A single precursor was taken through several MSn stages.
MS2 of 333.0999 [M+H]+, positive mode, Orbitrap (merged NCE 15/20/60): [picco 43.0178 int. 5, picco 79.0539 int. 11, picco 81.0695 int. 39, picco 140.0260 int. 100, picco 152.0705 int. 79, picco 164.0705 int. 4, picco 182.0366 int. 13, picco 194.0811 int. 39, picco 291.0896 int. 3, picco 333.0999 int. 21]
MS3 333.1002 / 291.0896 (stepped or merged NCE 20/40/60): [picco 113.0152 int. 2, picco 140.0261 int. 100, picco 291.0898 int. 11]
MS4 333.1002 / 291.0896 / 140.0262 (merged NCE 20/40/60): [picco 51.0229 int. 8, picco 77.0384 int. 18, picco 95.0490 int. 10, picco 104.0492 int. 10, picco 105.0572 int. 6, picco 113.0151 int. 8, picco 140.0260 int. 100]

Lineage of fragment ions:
C17H18ClN2O3+, minus C2H2O gives C15H16ClN2O2+, minus C8H9NO2 gives C7H7ClN+
formula: C17H17ClN2O3
smiles: N1(CN(C(C)=O)c2cccc(Cl)c2)C(=O)C2CC=CCC2C1=O
